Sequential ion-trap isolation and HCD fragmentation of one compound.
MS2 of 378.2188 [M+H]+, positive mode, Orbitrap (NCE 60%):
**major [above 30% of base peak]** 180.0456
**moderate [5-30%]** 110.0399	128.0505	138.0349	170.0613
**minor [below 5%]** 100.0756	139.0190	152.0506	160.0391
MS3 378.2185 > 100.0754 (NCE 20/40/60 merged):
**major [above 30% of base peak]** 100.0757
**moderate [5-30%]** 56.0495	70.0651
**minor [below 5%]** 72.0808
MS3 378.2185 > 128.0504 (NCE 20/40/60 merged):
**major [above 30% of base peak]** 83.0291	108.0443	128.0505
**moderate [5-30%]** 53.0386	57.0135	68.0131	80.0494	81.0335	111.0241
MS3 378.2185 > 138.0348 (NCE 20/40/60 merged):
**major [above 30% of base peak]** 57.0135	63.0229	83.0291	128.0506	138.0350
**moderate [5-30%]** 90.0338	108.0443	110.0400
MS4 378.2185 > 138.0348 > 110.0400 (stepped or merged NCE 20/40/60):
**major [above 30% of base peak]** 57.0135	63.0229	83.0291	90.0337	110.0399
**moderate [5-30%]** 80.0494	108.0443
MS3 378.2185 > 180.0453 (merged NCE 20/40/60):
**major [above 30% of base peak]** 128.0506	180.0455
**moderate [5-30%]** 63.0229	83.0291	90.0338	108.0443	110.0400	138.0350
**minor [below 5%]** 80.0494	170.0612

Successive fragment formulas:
C20H29FN3O3+ -(C15H19FN2O2)-> C5H10NO+
C20H29FN3O3+ -(C13H24N2O2)-> C7H5FNO+ -(CO)-> C6H5FN+
C20H29FN3O3+ -(C11H22N2O)-> C9H7FNO2+
Formula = C20H28FN3O3
Smiles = Fc1ccc(C(=O)N2CCC(CCN3CCOCC3)CC2)cc1NC(C)=O
